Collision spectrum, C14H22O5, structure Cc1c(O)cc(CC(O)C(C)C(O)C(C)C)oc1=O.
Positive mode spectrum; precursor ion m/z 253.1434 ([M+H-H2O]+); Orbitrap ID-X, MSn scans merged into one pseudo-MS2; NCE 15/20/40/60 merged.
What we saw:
43.018, 52 <C2H3O+>; 55.054, 19 <C4H7+>; 67.054, 24 <C5H7+>; 69.033, 31 <C4H5O+>; 85.101, 24 <C6H13+>; 95.085, 51 <C7H11+>; 113.096, 95 <C7H13O+>; 123.044, 18 <C7H7O2+>; 125.023, 18 <C6H5O3+>; 141.055, 100 <C7H9O3+>; 235.133, 48 <C14H19O3+>; 253.143, 51 <C14H21O4+>
